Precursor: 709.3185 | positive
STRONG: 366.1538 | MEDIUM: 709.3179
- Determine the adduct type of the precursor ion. [2M+Na]+
- What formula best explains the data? C17H21N5O3
- Instrument: Bruker timsTOF Pro 2
- Energy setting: 20 eV
- CCS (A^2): 272.1
